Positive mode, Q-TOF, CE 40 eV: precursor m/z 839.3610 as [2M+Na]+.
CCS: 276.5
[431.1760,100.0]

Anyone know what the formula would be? C21H26F2N2O4
